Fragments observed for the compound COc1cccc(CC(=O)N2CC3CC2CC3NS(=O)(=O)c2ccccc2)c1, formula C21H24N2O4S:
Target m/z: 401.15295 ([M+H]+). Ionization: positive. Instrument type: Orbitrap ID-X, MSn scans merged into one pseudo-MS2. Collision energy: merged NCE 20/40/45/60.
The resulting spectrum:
51.02287 (I=5) 52.03068 (I=7) 65.03844 (I=21) 67.05406 (I=15) 68.04926 (I=14)
70.06484 (I=5) 77.03843 (I=7) 78.04625 (I=32) 79.05398 (I=4) 81.03304 (I=4)
91.05404 (I=29) 95.04893 (I=4) 96.08052 (I=10) 121.06449 (I=48) 253.10039 (I=100)
401.15324 (I=49)
